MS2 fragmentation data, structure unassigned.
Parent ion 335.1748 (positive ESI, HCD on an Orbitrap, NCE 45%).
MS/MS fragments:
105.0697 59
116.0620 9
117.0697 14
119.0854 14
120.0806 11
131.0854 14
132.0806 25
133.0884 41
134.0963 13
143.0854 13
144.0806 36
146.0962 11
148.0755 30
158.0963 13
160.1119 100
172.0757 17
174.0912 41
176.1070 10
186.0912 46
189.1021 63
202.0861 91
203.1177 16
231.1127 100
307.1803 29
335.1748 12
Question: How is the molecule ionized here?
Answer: [M+H]+
Question: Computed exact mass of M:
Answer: 334.1681
Question: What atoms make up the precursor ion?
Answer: C21H23N2O2+
Question: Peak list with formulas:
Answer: 231.1127 C13H15N2O2+; 202.0861 C12H12NO2+; 160.1119 C11H14N+
Question: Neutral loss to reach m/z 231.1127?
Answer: C8H8
Question: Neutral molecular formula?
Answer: C21H22N2O2
Question: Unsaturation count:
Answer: 12
Question: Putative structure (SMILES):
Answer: Cc1ccc(N2C(=O)CC(N3CCc4ccccc4C3)C2=O)cc1C
